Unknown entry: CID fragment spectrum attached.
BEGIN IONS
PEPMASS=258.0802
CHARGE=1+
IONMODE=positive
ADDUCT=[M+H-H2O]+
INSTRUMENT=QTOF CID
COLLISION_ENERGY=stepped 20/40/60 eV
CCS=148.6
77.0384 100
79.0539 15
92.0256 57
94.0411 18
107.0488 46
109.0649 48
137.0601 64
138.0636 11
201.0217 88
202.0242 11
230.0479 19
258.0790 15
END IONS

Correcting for [M+H-H2O]+, the parent compound comes out at 258.0802 + 17.0033 = 275.0835 Da.
Mass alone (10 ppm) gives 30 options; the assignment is C11H17NO5S, error +2.7 ppm, RDBE 4.
My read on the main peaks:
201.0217 C8H9O4S+, loss of C3H7N
137.0601 C8H9O2+, loss of C3H7NO2S
109.0649 C7H9O+, loss of C4H7NO3S
92.0256 C6H4O+, loss of C5H12NO3S
77.0384 C6H5+, loss of C5H11NO4S; phenyl
Fragment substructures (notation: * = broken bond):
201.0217 *S(=O)(=O)c1cc(OC)ccc1OC
137.0601 *c1cc(OC)ccc1OC
Everything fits COc1ccc(OC)c(S(=O)(=O)NCCCO)c1, a C11H17NO5S molecule.
